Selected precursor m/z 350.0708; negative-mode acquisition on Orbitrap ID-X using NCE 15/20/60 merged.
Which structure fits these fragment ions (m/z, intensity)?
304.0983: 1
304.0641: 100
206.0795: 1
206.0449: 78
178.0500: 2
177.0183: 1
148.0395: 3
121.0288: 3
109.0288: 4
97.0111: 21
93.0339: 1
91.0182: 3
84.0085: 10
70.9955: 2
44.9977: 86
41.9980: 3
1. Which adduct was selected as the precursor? [M+HCOO]-
2. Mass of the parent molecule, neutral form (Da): 305.0722
3. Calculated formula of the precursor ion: C16H16NO6S-
4. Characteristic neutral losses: CH2O2 (formic acid from the adduct) to 304.0641
5. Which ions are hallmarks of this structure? 41.9980 = cyanate
6. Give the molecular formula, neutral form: C15H15NO4S
7. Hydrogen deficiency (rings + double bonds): 9
8. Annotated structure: Cc1ccsc1C(O)CNC(=O)c1ccc2c(c1)OCO2
